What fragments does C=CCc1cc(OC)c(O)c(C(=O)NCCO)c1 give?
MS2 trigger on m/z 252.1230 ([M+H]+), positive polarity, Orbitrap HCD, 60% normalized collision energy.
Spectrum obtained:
[41.0385,80]
[55.0176,88]
[79.0539,458]
[91.0539,474]
[92.0618,112]
[95.0488,115]
[103.0539,361]
[105.0696,245]
[107.0489,140]
[115.0540,222]
[120.0567,591]
[131.0489,200]
[147.0439,86]
[148.0517,327]
[191.0703,1000]
[194.0575,154]
